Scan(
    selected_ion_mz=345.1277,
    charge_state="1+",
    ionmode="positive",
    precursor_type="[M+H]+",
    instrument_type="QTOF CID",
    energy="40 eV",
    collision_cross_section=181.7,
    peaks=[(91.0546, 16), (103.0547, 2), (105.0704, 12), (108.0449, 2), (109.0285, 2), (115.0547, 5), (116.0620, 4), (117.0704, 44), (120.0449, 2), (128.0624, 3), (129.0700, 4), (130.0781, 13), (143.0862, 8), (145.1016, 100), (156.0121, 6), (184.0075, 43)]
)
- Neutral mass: 344.1195
- What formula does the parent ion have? C18H21N2O3S+
- Dominant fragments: 184.0075 C7H6NO3S+, 145.1016 C11H13+, 130.0781 C10H10+, 117.0704 C9H9+, 91.0546 C7H7+
- m/z 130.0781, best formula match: C10H10+
- Proposed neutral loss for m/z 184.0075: C11H15N
- Structurally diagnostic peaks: 91.0546 = benzyl/tropylium
- What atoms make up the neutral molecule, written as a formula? C18H20N2O3S
- Ring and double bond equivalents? 10
- Identify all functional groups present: amide, sulfonamide, benzene ring
- Putative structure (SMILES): NS(=O)(=O)c1cccc(C(=O)NCC2CCCc3ccccc32)c1
